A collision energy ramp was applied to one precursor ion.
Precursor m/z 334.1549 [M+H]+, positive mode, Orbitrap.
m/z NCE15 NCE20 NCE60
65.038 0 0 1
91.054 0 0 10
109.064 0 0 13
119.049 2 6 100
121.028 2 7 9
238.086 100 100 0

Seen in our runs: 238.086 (C15H12NO2+) tops the low-energy scan, 119.049 (C8H7O+) tops the high-energy scan.
{"fragments": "238.086 C15H12NO2+; 119.049 C8H7O+", "formula": "C20H19N3O2", "name": "N-{4-[(3,5-dimethyl-1H-pyrazol-1-yl)carbonyl]phenyl}-3-methylbenzamide", "smiles": "Cc1cccc(C(=O)Nc2ccc(C(=O)n3nc(C)cc3C)cc2)c1"}
